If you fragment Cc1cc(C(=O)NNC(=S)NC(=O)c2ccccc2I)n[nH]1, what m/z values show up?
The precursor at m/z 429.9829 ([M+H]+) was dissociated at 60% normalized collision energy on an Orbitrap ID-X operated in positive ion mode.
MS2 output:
Product m/z: 230.9296; 220.9447; 202.9344; 127.0495; 123.0660; 109.0391; 108.0551; 104.0252; 94.0408; 85.9690; 76.0304; 75.0008; 53.0384
Height: 100; 4; 5; 54; 2; 57; 3; 5; 66; 3; 5; 2; 3
label: C7H4IO+; -; C6H4I+; -; C5H7N4+; C5H5N2O+; C5H6N3+; -; -; C2NOS+; C6H4+; CH3N2S+; -
